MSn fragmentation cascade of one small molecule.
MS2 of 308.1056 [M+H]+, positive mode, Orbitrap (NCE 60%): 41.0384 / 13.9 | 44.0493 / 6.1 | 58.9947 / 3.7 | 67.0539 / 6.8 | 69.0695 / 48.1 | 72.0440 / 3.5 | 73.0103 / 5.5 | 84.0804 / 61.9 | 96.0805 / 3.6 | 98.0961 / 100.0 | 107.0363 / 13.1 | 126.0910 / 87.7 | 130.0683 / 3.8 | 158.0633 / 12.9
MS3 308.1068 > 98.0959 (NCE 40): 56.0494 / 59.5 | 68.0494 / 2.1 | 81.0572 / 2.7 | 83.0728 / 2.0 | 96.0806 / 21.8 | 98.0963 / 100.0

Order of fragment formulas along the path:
C14H18N3O3S+ -(C8H6N2O3S)-> C6H12N+
- Molecular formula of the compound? C14H17N3O3S
- Substance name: 1-methyl-3-({[5-(2-methylfuran-3-yl)-1,3,4-oxadiazol-2-yl]sulfanyl}methyl)piperidin-2-one
- Inferred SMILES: Cc1occc1-c1nnc(SCC2CCCN(C)C2=O)o1
